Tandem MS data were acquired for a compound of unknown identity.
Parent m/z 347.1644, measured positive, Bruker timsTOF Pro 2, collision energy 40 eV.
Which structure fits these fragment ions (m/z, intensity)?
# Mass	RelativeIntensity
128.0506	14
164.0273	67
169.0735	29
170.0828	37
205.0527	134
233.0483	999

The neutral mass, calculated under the [M+H]+ assumption, is 347.1644 - 1.0073 = 346.1571 Da.
Formula: C18H23ClN4O, +3.1 ppm, RDBE 9 (one of 66 candidates at 10 ppm).
How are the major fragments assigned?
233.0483 C12H10ClN2O+, loss of C6H14N2
205.0527 C11H10ClN2+, loss of C7H14N2O
170.0828 C11H10N2+, loss of C7H14ClN2O
Substructure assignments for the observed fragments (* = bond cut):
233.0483 *C(=O)c1ccc(-n2nc(C)c(Cl)c2C)cc1
205.0527 *c1ccc(-n2nc(C)c(Cl)c2C)cc1
170.0828 *c1ccc(-n2nc(C)c(*)c2C)cc1
Conclusion: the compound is CNCC1CCN(C(=O)c2ccc(-n3nc(C)c(Cl)c3C)cc2)C1, formula C18H23ClN4O.
